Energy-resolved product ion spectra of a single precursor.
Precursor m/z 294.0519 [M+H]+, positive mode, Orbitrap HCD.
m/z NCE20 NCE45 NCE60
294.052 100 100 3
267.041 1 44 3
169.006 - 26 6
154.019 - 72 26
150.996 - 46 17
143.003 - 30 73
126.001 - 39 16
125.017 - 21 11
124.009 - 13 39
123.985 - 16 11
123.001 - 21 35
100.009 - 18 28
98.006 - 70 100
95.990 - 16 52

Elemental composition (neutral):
C10H10F3N3O2S
What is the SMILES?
CC(O)(CNC(=O)c1csc2cncn12)C(F)(F)F
Give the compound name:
N-(3,3,3-trifluoro-2-hydroxy-2-methylpropyl)imidazo[4,3-b][1,3]thiazole-3-carboxamide
